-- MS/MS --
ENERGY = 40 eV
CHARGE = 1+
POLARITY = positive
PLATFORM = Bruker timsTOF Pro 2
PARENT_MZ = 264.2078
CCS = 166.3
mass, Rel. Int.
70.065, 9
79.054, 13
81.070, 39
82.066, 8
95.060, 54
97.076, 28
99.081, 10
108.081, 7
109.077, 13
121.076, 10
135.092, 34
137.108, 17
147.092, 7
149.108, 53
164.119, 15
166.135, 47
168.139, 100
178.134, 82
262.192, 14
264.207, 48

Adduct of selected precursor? [M+H]+. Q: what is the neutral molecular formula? C15H25N3O. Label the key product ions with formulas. 178.134 C10H16N3+; 168.139 C10H18NO+; 166.135 C9H16N3+; 149.108 C9H13N2+; 95.060 C5H7N2+. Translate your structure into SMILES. Cc1cc(C2CCCN(CC3CCCCO3)C2)n[nH]1.
